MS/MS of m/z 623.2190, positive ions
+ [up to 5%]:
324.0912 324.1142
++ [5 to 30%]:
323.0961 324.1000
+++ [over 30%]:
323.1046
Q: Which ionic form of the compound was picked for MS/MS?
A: [2M+Na]+
Q: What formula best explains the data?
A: C14H13FN6O
Q: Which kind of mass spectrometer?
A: Bruker timsTOF Pro 2
Q: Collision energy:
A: 40 eV
